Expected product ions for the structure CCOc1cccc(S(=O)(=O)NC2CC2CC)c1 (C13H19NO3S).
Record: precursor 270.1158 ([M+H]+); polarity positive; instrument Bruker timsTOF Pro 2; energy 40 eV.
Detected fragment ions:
77.0395 : 63 C6H5+ / 84.0815 : 37 C5H10N+ / 85.0112 : 5 / 91.0550 : 48 C7H7+ / 92.0261 : 10 C6H4O+ / 93.0343 : 14 C6H5O+ / 94.0420 : 73 C6H6O+ / 95.0496 : 22 C6H7O+ / 103.0552 : 16 C8H7+ / 113.0066 : 14 C5H5OS+ / 121.0657 : 100 C8H9O+ / 139.0749 : 5 / 141.0013 : 26 C6H5O2S+ / 169.0334 : 6 C8H9O2S+
CCS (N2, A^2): 163.4
